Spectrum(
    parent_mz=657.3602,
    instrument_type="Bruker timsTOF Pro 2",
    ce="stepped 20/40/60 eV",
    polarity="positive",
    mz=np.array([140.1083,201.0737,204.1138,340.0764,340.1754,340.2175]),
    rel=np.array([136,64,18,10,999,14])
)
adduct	[2M+Na]+
formula	C16H23N5O2
fragments	340.1754 C16H23N5NaO2+; 140.1083 C8H14NO+
groups	tertiary amine, piperidine, morpholine, pyrazole
smiles	Cc1cc(C)n(Cc2nc(C3CN4CCCCC4CO3)no2)n1
